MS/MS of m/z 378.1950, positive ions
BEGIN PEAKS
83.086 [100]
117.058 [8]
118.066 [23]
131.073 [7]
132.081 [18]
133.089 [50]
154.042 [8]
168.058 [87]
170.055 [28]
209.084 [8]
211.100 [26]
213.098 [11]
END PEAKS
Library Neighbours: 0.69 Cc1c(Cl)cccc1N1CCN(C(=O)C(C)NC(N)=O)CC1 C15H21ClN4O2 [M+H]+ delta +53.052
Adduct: [M+H]+
Candidate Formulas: C13H27F4N5OS (+1.3 ppm), C20H28ClN3O2 (+1.9 ppm), C18H24F5N3 (-3.5 ppm), C15H25F6N3O (-6.5 ppm); 57 CHNOPSFCl formulas within 10 ppm
Formula: C20H28ClN3O2
Smiles: C1CCC(C(=O)NCC(=O)N2CCN(c3cc(Cl)ccc3C)CC2)CC1
Instrument: Bruker timsTOF Pro 2
Collision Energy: 60 eV
Ccs: 189.3
